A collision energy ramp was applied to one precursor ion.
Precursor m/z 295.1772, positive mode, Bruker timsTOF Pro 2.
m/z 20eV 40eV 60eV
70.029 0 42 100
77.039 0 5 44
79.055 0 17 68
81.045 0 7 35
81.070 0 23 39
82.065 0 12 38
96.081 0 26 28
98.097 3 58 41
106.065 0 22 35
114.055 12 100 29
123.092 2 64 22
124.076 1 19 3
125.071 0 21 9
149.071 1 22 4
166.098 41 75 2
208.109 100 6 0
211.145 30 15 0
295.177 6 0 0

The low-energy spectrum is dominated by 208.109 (C10H14N3O2+), the high-energy spectrum by 70.029 (C3H4NO+).
Selected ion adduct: [M+H]+
Base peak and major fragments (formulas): 211.145 C11H19N2O2+, 208.109 C10H14N3O2+, 166.098 C8H12N3O+, 149.071 C8H9N2O+, 125.071 C6H9N2O+, 124.076 C7H10NO+, 123.092 C7H11N2+, 114.055 C5H8NO2+
Candidate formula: C14H22N4O3
Top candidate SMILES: Cc1nc(C2CCCCCN2C(=O)N2CCOCC2)no1
Substance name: 2-(5-methyl-1,2,4-oxadiazol-3-yl)-1-(morpholine-4-carbonyl)azepane
